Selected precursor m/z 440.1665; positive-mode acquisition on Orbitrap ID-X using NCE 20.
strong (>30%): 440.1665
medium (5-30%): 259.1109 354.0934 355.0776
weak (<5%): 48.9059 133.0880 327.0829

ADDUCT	[M+H]+
NEUTRAL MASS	439.1599
CANDIDATE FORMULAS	C20H29N3O4S2 (-1.7 ppm), C16H26FN3O10 (-2.3 ppm), C15H25Cl2F2N9 (+3.2 ppm), C23H23ClFN5O (+3.9 ppm); 97 CHNOPSFCl formulas within 5 ppm
FORMULA	C20H29N3O4S2
FRAGMENTS	355.0776 C15H19N2O4S2+, 354.0934 C15H20N3O3S2+, 327.0829 C14H19N2O3S2+, 259.1109 C11H19N2O3S+
SMILES	O=C(NC1CCCC1)C1CCN(S(=O)(=O)c2cc(C(=O)N3CCCC3)cs2)CC1
NAME	N-CYCLOPENTYL-1-{[4-(PYRROLIDINE-1-CARBONYL)THIOPHEN-2-YL]SULFONYL}PIPERIDINE-4-CARBOXAMIDE
